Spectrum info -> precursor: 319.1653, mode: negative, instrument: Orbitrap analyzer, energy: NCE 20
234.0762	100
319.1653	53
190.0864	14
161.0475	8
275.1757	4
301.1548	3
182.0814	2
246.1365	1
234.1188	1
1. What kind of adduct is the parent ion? [M-H]-
2. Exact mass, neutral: 320.1736
3. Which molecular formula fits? C17H24N2O4
4. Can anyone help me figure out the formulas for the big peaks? 234.0762 C12H12NO4-; 190.0864 C11H12NO2-; 161.0475 C9H7NO2-
5. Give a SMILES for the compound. CCOc1ccc(NC(=O)CC(C(=O)O)N2CCCCC2)cc1
